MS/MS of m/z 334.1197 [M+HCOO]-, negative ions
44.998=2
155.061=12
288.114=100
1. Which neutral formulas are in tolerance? C18H15N3O (-0.1 ppm), C12H20ClF4N (-1.9 ppm), C10H19N5O3S (+2.2 ppm); 13 CHNOPSFCl formulas within 5 ppm
2. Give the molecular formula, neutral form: C18H15N3O
3. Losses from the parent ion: CH2O2 (formic acid from the adduct) to 288.114
4. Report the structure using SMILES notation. O=C(NCc1ccccc1)c1cnnc(-c2ccccc2)c1
5. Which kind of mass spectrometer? Orbitrap ID-X
6. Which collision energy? 20% (normalized)
